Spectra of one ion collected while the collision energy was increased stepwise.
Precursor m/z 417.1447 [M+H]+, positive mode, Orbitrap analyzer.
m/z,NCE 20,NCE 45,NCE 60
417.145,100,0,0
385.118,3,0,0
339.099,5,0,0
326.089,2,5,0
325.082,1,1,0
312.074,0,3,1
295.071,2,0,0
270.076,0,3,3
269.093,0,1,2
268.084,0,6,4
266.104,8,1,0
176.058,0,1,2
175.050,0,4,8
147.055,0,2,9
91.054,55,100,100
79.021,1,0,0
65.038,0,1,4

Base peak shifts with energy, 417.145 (C24H21N2O5+) first, then 91.054 (C7H7+) at the top of the ramp.
fragments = 91.054 C7H7+
formula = C24H20N2O5
class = Pyrazoles
smiles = COC(=O)c1ccc(Oc2cn[nH]c2-c2ccc(OCc3ccccc3)cc2O)cc1
